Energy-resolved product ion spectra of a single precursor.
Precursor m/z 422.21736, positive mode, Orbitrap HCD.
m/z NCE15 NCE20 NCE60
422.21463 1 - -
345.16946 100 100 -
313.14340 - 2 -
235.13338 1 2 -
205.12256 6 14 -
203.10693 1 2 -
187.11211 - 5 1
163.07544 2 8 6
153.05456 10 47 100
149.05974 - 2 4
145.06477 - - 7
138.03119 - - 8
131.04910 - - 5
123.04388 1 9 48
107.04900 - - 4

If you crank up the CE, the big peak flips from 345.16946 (C20H25O5+) to 153.05456 (C8H9O3+).
By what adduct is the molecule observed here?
[M+NH4]+
Top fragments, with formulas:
345.16946 C20H25O5+; 205.12256 C13H17O2+; 153.05456 C8H9O3+; 123.04388 C7H7O2+
Which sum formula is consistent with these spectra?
C22H28O7
To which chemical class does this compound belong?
Phenylpropanoids and polyketides > Diarylheptanoids > Linear diarylheptanoids
Structure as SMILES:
COc1cc(CCC(CCCCc2ccc(O)c(O)c2)OC(C)=O)cc(O)c1O
Exam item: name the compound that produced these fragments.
[1-(3,4-dihydroxy-5-methoxyphenyl)-7-(3,4-dihydroxyphenyl)heptan-3-yl] acetate
